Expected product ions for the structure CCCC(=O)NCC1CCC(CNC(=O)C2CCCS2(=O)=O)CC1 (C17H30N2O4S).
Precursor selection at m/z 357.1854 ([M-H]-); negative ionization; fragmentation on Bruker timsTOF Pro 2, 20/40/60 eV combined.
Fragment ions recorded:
{357.1855, 0.560} [C17H29N2O4S-],{329.1540, 0.516} [C15H25N2O4S-],{265.1920, 0.612} [C15H25N2O2-],{237.1611, 1.000} [C13H21N2O2-],{194.1551, 0.048} [C12H20NO-],{178.1234, 0.067} [C11H16NO-],{119.0167, 0.143} [C4H7O2S-],{90.9863, 0.357} [C2H3O2S-],{86.0610, 0.086} [C4H8NO-]
